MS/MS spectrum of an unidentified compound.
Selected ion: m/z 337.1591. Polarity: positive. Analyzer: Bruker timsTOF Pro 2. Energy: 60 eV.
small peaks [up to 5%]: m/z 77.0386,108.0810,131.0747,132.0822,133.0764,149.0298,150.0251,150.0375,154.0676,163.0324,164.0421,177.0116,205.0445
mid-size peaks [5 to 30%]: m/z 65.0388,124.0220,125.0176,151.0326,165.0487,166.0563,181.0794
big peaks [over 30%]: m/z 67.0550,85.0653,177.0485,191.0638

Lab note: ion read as [M+H]+, so M = 337.1591 - 1.0073 = 336.1518 Da.
Formula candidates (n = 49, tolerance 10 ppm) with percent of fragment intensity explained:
C13H23F2N4O2P -2.5 ppm, 95%
C14H23ClF2N4O -3.0 ppm, 92%
C17H24N2O3S +3.2 ppm, 97%
C15H26FO5P +4.9 ppm, 90%
best_formula=C17H24N2O3S ppm_error=+3.2 rdbe=7
Peak-by-peak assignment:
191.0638 C10H11N2S+, loss of C7H14O3
181.0794 C9H13N2S+, loss of C8H12O3
177.0485 C9H9N2S+, loss of C8H16O3
166.0563 C8H10N2S+, loss of C9H15O3
151.0326 C7H7N2S+, loss of C10H18O3
85.0653 C5H9O+, loss of C12H16N2O2S
67.0550 C5H7+, loss of C12H18N2O3S
Annotated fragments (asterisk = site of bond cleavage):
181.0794 *Nc1cc(C(C)(C)C)sc1C#N
177.0485 *Nc1cc(C(C)(C)C)sc1C#N
85.0653 *CC1CCCO1
It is N-(5-tert-butyl-2-cyanothiophen-3-yl)-2-[(oxolan-2-yl)methoxy]propanamide, C17H24N2O3S; SMILES string CC(OCC1CCCO1)C(=O)Nc1cc(C(C)(C)C)sc1C#N.
